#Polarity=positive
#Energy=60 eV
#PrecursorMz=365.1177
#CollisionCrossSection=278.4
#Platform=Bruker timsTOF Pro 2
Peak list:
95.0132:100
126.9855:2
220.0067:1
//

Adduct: [M+H]+
Neutral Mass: 364.1093
Candidate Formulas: C14H27ClF2O2S2 (-1.3 ppm), C17H20N2O5S (+3.1 ppm), C11H20ClF3N4O4 (-5.8 ppm), C11H21N6O4PS (+5.9 ppm); 122 CHNOPSFCl formulas within 10 ppm
Formula: C17H20N2O5S
Smiles: c1(NC(=O)c2ccco2)ccc(C(=O)NC(CC(C)C)C(=O)OC)s1
